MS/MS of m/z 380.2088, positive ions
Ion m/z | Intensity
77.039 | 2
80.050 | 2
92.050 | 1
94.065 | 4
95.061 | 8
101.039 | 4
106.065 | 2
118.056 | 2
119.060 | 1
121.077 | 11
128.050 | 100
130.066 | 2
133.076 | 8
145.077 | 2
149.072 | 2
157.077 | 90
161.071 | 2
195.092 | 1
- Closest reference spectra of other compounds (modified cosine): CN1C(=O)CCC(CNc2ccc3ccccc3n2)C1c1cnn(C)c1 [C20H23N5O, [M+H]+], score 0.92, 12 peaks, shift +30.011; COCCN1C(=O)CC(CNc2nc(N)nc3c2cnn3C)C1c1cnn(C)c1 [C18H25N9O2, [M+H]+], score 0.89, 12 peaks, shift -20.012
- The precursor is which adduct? [M+H]+
- Assigned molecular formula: C21H25N5O2
- Formula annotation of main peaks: 157.077 C10H9N2+, 133.076 C8H9N2+, 128.050 C9H6N+, 121.077 C7H9N2+, 95.061 C5H7N2+
- Proposed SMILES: COCCN1C(=O)CC(CNc2ccc3ccccc3n2)C1c1cnn(C)c1
- MS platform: Bruker timsTOF Pro 2
- Collision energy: 60 eV
- Collision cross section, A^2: 191.2
